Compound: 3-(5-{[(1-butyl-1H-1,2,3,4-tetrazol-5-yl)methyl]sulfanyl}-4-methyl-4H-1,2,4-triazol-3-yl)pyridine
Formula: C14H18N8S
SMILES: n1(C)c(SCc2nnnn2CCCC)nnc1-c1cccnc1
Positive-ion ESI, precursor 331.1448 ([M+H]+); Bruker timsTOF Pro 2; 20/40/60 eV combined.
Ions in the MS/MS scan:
111.0925:999 331.1463:895 105.0453:753 132.0564:392 193.0543:381 191.0395:364 303.1396:299 78.0345:277 119.0611:262 205.0549:258 192.0467:238 232.0661:126 161.0828:110 220.0656:101 288.1279:73 176.0935:62 129.0451:50 134.0714:44 133.0642:41 143.0656:25
Ion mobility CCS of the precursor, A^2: 181.6
